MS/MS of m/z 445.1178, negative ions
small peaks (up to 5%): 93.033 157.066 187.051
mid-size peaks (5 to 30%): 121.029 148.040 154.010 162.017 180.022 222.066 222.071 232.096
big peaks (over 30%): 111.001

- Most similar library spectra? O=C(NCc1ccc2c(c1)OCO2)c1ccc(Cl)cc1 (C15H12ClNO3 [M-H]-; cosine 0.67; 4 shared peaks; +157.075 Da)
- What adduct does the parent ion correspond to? [M+HCOO]-
- Candidate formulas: C21H21ClN2O4 (+1.5 ppm), C16H23F3O6S (+7.1 ppm), C13H22F2N4O6S (-8.0 ppm), C10H25N8O3PS2 (-8.2 ppm), C11H25ClN8O2S2 (-8.6 ppm); 184 CHNOPSFCl formulas within 10 ppm
- Determine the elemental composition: C21H21ClN2O4
- Determine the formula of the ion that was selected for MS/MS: C22H22ClN2O6-
- Note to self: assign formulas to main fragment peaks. 232.096 C13H14NO3-, 222.071 C12H13ClNO-, 148.040 C8H6NO2-, 121.029 C7H5O2-, 111.001 C6H4Cl-
- Compound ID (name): N-[(1,3-dioxaindan-5-yl)methyl]-1-(4-chlorobenzoyl)piperidine-3-carboxamide
- Deduced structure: O=C(NCc1ccc2c(c1)OCO2)C1CCCN(C(=O)c2ccc(Cl)cc2)C1
- MS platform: Bruker timsTOF Pro 2
- CE: 60 eV
- Collision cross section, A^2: 202.6
